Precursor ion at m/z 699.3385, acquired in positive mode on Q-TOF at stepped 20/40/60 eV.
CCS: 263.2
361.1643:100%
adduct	[2M+Na]+
formula	C19H22N4O2
fragments	361.1643 C19H22N4NaO2+
